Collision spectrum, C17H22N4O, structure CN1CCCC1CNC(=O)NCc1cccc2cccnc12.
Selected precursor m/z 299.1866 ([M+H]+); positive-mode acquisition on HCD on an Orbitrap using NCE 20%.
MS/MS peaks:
81.0335:22 = C5H5O+;
115.1230:80 = C6H15N2+;
141.1023:888 = C7H13N2O+;
159.0917:1000 = C10H11N2+;
160.0758:53;
185.0712:46 = C11H9N2O+;
299.1871:110 = C17H23N4O+
